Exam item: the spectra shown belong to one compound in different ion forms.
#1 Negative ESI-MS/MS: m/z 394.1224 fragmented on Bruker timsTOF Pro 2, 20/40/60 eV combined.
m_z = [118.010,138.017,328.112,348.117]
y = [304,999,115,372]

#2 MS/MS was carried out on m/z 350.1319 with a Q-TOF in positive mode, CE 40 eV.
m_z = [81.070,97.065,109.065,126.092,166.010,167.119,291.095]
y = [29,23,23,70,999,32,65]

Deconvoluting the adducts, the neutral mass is 349.1242 from 394.1224 as [M+HCOO]-, 349.1246 from 350.1319 as [M+H]+.
Determine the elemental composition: C17H17F2N3O3. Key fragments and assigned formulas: from the [M+H]+ precursor, 291.095 C15H13F2N2O2+, 166.010 C8H2F2NO+, 126.092 C7H12NO+. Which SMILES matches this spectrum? CNC(=O)C12CCOCC1CN(C(=O)c1c(F)cc(C#N)cc1F)C2. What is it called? (3aR,7aR)-2-(4-cyano-2,6-difluorobenzoyl)-N-methyl-octahydropyrano[3,4-c]pyrrole-7a-carboxamide.
